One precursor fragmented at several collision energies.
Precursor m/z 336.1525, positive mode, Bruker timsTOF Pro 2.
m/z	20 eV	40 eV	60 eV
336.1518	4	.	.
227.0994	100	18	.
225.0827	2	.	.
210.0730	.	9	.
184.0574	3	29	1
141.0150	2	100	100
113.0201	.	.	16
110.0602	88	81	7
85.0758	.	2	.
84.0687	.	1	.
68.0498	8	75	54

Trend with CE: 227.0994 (C11H13F2N2O+) dominant early, 141.0150 (C7H3F2O+) dominant late.
Adduct	[M+H]+
Fragments	227.0994 C11H13F2N2O+; 184.0574 C9H8F2NO+; 141.0150 C7H3F2O+; 113.0201 C6H3F2+; 110.0602 C6H8NO+; 68.0498 C4H6N+
Formula	C17H19F2N3O2
Smiles	Cc1noc(C)c1CN1CCN(C(=O)c2c(F)cccc2F)CC1
Name	1-(2,6-difluorobenzoyl)-4-[(3,5-dimethyl-1,2-oxazol-4-yl)methyl]piperazine
